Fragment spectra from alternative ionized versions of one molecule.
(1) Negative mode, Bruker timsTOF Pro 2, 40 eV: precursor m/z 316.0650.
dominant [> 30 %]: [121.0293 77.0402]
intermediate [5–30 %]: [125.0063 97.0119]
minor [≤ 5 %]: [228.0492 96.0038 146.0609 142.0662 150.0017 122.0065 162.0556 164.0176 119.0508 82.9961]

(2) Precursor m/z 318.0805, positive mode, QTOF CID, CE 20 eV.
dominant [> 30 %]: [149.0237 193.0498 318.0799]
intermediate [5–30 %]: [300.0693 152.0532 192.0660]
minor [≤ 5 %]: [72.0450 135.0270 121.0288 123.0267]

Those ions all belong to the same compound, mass 317.0723 from 316.0650 as [M-H]-; 317.0732 from 318.0805 as [M+H]+.
Question: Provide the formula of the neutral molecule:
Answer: C16H15NO4S
Question: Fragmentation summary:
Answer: from the [M+H]+ precursor, 300.0693 C16H14NO3S+, 193.0498 C10H9O4+, 192.0660 C10H10NO3+, 152.0532 C8H10NS+, 149.0237 C8H5O3+
Question: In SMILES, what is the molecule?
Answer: O=C(O)c1cccc(C(=O)N2CCOC(c3ccsc3)C2)c1
